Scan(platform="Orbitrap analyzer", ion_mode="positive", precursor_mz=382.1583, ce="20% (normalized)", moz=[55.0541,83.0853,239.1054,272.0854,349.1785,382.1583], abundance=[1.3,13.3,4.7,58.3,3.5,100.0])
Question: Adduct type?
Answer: [M+H]+
Question: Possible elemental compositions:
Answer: C21H23N3O2S (-0.2 ppm), C11H24N7O6P (-4.1 ppm), C10H25F2N5O6S (+4.4 ppm), C18H21F6NO (-4.5 ppm); 51 CHNOPSFCl formulas within 5 ppm
Question: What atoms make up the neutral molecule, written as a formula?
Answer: C21H23N3O2S
Question: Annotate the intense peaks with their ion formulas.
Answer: 349.1785 C21H23N3O2+; 272.0854 C14H14N3OS+; 83.0853 C6H11+
Question: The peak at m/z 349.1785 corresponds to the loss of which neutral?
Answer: HS
Question: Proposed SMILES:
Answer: CCN1C(=O)c2cccnc2Sc2cc(NC(=O)C3CCCCC3)ccc21
Question: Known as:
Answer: N-(6-ETHYL-5-OXO-5,6-DIHYDROPYRIDO[2,3-B][1,5]BENZOTHIAZEPIN-9-YL)CYCLOHEXANECARBOXAMIDE
